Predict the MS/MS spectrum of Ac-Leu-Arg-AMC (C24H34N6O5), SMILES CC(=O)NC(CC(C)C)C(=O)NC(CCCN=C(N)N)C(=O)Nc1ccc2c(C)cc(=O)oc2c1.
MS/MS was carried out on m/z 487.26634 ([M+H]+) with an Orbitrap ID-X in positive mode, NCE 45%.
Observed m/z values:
+++ [>30%] | 70.06503 86.09634 112.08687 128.10697
++ [5-30%] | 115.08657 156.10194 176.07081 272.14011 273.12395 315.14581
+ [<5%] | 60.05559 95.06032 97.07604 140.08192 253.16603 256.09711
